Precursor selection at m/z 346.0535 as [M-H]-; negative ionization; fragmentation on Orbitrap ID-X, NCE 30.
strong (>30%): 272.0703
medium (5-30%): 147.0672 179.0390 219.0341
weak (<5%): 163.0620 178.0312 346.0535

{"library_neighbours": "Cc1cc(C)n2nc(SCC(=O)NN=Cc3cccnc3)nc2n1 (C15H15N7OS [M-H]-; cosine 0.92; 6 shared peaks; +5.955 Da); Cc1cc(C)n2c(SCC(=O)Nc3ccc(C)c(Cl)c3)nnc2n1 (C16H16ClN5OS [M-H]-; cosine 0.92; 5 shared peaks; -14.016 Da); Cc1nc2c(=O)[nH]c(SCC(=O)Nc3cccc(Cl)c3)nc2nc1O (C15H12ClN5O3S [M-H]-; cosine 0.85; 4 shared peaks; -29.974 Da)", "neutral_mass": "347.0608", "formula": "C15H14ClN5OS", "fragments": "219.0341 C9H7N4OS-, 179.0390 C7H7N4S-, 147.0672 C7H7N4-", "smiles": "Cc1cc(C)n2nc(SCC(=O)Nc3ccc(Cl)cc3)nc2n1"}
